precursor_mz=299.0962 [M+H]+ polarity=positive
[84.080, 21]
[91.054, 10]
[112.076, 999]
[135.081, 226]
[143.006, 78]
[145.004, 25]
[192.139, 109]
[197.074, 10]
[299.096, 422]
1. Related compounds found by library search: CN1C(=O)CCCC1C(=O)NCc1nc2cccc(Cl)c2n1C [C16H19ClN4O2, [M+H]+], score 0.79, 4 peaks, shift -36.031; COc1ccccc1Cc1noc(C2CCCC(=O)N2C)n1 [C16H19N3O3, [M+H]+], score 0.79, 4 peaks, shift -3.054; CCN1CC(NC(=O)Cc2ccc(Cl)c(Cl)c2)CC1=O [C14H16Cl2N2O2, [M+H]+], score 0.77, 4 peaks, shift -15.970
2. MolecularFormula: C14H16ClFN2O2
3. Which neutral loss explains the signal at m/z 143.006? C7H12N2O2
4. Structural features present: amide, lactam, benzene ring, aryl fluoride, aryl chloride
5. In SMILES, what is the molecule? CN1C(=O)CCCC1C(=O)NCc1ccc(Cl)c(F)c1
6. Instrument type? Bruker timsTOF Pro 2
7. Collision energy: 20 eV
8. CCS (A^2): 171.5
